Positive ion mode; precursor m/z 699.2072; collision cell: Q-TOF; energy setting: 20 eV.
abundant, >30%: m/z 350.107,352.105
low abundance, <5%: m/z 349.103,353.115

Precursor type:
[2M+H]+
Elemental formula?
C17H17ClFN3O2
